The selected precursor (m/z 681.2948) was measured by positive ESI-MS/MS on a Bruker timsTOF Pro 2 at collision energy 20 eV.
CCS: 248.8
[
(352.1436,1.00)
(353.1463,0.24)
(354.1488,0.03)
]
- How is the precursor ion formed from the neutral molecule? [2M+Na]+
- Identify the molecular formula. C18H20FN3O2
- Fragment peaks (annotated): 352.1436 C18H20FN3NaO2+
